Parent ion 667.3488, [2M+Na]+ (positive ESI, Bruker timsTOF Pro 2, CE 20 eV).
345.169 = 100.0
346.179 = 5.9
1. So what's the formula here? C19H22N4O
